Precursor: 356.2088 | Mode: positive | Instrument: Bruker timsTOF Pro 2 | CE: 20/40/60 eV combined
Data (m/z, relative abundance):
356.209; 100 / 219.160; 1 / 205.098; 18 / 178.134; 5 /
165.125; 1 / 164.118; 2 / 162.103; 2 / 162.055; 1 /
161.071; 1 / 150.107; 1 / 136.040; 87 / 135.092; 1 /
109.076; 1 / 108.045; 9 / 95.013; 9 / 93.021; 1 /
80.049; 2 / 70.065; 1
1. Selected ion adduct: [M+H]+
2. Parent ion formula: C19H26N5O2+
3. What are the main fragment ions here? 205.098 C11H13N2O2+; 136.040 C7H6NO2+; 108.045 C6H6NO+
4. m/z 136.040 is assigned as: C7H6NO2+
5. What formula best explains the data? C19H25N5O2
6. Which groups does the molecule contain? amide; methoxy; aniline nitrogen; pyridine; piperazine; pyrimidine
7. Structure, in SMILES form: COc1ccc(C(=O)N2CCN(c3cc(C)nc(C(C)C)n3)CC2)cn1
